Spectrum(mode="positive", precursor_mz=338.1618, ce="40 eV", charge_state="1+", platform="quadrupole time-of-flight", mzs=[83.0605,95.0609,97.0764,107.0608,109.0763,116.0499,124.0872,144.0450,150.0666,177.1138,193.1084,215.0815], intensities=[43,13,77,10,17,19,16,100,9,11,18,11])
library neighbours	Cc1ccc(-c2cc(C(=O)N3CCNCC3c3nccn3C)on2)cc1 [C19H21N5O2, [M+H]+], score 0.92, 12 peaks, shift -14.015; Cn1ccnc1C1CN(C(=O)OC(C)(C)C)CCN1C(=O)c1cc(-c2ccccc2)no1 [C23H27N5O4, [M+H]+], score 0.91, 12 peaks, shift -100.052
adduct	[M+H]+
formula	C18H19N5O2
groups	amide; secondary amine; benzene ring; piperazine; imidazole
smiles	Cn1ccnc1C1CNCCN1C(=O)c1cc(-c2ccccc2)no1
